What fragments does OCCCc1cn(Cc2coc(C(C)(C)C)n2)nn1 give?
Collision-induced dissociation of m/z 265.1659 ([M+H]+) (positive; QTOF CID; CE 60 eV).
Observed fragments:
peak 70.078 I=13; peak 77.039 I=46; peak 78.034 I=4; peak 80.061 I=6; peak 82.030 I=61;
peak 82.064 I=7; peak 91.054 I=35; peak 92.051 I=8; peak 93.057 I=7; peak 94.066 I=49;
peak 95.024 I=8; peak 96.045 I=100; peak 97.041 I=6; peak 105.054 I=7; peak 108.082 I=29;
peak 110.071 I=4; peak 120.081 I=13; peak 122.062 I=13; peak 123.069 I=9; peak 176.120 I=7
